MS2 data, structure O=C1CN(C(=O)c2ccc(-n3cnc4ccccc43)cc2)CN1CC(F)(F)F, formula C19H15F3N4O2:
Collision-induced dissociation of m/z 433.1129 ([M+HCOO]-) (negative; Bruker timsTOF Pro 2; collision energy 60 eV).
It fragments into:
103.995:7[C3F2NO-] 117.045:48[C7H5N2-] 193.077:51[C13H9N2-] 206.083:10 207.093:27 217.080:6 235.088:10[C15H11N2O-] 242.074:11 244.084:4 244.091:4 245.094:4 260.082:100[C16H10N3O-] 262.099:3
CCS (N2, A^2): 209.7
